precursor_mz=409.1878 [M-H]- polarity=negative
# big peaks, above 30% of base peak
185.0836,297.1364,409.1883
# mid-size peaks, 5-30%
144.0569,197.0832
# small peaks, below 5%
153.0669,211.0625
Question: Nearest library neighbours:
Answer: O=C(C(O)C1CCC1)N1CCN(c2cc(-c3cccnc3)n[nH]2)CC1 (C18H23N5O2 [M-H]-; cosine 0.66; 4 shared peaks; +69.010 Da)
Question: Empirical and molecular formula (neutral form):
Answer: C22H26N4O4
Question: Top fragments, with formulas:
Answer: 297.1364 C16H17N4O2-, 197.0832 C11H9N4-, 185.0836 C10H9N4-
Question: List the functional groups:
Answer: amide; benzene ring; pyrimidine
Question: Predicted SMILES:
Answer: n1c(NC(=O)C2CCCOC2)cc(NC(=O)C2CCCOC2)nc1-c1ccccc1
Question: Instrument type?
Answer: Bruker timsTOF Pro 2
Question: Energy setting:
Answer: stepped 20/40/60 eV
Question: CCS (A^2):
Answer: 209.7
